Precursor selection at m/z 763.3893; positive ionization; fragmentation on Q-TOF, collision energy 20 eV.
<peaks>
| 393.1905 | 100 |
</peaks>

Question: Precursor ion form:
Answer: [2M+Na]+
Question: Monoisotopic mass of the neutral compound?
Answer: 370.2005
Question: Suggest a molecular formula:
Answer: C20H26N4O3
